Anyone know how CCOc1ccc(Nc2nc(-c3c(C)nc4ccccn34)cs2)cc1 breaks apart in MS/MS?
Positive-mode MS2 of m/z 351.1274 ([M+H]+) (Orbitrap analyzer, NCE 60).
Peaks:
{157.0762   100 / 322.0890   12 = C17H14N4OS+ / 294.0940   8 / 189.0483   6 = C10H9N2S+ / 171.0794   6 / 156.0684   5 / 145.0762   5 / 79.0212   4}
